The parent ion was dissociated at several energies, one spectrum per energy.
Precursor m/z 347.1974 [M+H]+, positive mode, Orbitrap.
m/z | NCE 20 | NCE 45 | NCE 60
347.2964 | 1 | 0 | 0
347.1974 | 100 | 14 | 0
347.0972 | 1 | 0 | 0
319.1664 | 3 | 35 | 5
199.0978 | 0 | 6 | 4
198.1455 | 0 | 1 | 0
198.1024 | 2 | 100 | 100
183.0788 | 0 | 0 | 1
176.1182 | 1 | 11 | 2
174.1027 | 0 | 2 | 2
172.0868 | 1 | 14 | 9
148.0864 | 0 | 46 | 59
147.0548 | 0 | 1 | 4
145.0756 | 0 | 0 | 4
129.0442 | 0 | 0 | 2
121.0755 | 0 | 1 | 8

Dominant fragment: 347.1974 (C20H23N6+) at low energy, 198.1024 (C12H12N3+) at high energy.
Question: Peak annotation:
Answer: 319.1664 C18H19N6+, 198.1024 C12H12N3+, 176.1182 C10H14N3+, 172.0868 C10H10N3+, 148.0864 C8H10N3+
Question: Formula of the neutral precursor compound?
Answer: C20H22N6
Question: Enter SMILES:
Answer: c1ccc2nc(N3CCN(c4cc(C5CCC5)ncn4)CC3)cnc2c1
